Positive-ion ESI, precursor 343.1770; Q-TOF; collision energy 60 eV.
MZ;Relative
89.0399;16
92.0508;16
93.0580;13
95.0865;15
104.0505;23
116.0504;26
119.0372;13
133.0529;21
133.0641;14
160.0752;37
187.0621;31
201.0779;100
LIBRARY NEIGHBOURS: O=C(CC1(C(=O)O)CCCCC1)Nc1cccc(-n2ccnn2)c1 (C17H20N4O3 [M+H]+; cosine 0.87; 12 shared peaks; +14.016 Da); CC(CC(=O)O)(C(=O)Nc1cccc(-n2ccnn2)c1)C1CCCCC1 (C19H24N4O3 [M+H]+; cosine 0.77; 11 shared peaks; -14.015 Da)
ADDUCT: [M+H]+
CANDIDATE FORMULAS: C18H22N4O3 (+1.6 ppm), C12H24F2N4O5 (-5.1 ppm), C16H32Cl2O3 (-9.1 ppm), C14H18N10O (+9.4 ppm); 49 CHNOPSFCl formulas within 10 ppm
FORMULA: C18H22N4O3
PRECURSOR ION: C18H23N4O3+
GROUPS: carboxylic acid, amide, benzene ring
SMILES: O=C(CC1(C(=O)O)CCCCCC1)Nc1cccc(-n2ccnn2)c1
